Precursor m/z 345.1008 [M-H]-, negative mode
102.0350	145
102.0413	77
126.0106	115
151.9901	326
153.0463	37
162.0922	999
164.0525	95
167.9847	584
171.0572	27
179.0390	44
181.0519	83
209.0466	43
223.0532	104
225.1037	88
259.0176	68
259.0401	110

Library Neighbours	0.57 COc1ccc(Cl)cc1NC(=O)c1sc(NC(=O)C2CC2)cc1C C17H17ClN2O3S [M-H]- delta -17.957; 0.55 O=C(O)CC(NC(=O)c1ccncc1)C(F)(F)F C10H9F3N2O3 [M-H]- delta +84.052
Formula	C18H19ClN2O3
Smiles	COc1ccc(Cl)c(NC(=O)c2ccc(C(=O)NC(C)C)cc2)c1
Name	N1-(2-chloro-5-methoxyphenyl)-N4-(propan-2-yl)benzene-1,4-dicarboxamide
Instrument	Bruker timsTOF Pro 2
Collision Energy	60 eV
Ccs	191.9
